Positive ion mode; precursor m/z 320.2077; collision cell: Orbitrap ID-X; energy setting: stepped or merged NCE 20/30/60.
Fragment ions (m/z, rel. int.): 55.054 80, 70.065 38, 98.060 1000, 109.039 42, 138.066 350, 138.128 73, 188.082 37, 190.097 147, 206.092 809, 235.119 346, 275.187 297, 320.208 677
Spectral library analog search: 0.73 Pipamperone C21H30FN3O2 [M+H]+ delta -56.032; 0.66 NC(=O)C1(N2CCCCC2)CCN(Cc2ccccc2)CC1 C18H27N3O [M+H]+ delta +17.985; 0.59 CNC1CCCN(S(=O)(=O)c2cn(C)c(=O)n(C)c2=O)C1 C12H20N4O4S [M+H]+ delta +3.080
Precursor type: [M+H]+
Formula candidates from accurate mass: C16H33NOS2 (+0.2 ppm), C16H25N5O2 (-1.3 ppm), C15H29NO6 (+2.9 ppm), C13H26FN5O3 (-4.8 ppm); 6 CHNOPSFCl formulas within 5 ppm
Provide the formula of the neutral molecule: C16H25N5O2
Fragment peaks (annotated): 206.092 C10H12N3O2+, 138.066 C6H8N3O+, 98.060 C5H8NO+
The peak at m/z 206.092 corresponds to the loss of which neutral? C6H14N2
Key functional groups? amide, tertiary amine, piperidine, pyrimidine
Deduced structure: C(N)(=O)C1(N2CCCCC2)CCN(c2nc(=O)cc(C)[nH]2)CC1
